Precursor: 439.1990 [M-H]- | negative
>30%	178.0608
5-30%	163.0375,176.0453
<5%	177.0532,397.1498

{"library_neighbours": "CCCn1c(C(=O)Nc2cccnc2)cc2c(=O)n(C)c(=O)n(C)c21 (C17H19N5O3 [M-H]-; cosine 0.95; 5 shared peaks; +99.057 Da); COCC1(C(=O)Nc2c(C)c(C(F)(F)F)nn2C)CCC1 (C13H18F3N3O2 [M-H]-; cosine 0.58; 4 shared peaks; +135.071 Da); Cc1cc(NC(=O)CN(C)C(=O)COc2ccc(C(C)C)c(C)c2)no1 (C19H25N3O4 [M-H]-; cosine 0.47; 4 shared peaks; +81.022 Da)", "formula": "C23H28N4O5", "smiles": "CCCCOC(=O)c1ccc(NC(=O)c2cc3c(=O)n(C)c(=O)n(C)c3n2CCC)cc1", "instrument": "Orbitrap ID-X", "collision_energy": "NCE 45"}
